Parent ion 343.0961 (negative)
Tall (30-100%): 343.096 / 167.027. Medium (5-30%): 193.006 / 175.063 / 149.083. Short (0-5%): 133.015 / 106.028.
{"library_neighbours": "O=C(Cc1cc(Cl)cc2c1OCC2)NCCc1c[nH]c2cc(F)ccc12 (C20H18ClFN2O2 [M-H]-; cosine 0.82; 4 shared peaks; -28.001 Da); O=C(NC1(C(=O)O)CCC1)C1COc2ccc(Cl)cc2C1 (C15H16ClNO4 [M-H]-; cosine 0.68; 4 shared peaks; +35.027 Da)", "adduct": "[M-H]-", "candidate_formulas": "C13H15F3N6S (+0.8 ppm), C13H22ClFO7 (-1.3 ppm), C17H17ClN4O2 (-1.8 ppm), C13H13ClN10 (+6.0 ppm), C10H19F3N6S2 (-9.0 ppm); 92 CHNOPSFCl formulas within 10 ppm", "formula": "C17H17ClN4O2", "fragments": "193.006 C10H6ClO2-; 175.063 C8H7N4O-; 167.027 C9H8ClO-; 149.083 C7H9N4-; 133.015 C5HN4O-", "groups": "amide; nitrile; benzene ring; pyrazole; aryl chloride", "name": "6-chloro-N-[4-cyano-1-(propan-2-yl)-1H-pyrazol-3-yl]-3,4-dihydro-2H-1-benzopyran-4-carboxamide", "smiles": "CC(C)n1cc(C#N)c(NC(=O)C2CCOc3ccc(Cl)cc32)n1", "instrument": "Bruker timsTOF Pro 2", "collision_energy": "20 eV", "ccs": "254.5"}
